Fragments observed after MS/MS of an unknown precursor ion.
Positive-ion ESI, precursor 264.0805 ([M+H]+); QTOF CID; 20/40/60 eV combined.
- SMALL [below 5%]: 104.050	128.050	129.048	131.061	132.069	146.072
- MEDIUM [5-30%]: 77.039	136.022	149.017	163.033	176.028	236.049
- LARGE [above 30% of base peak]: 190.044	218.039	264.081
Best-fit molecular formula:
C12H13N3O2S
Common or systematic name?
ethyl 2-[(1-phenyl-1H-1,2,4-triazol-3-yl)sulfanyl]acetate
What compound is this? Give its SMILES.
CCOC(=O)CSc1ncn(-c2ccccc2)n1
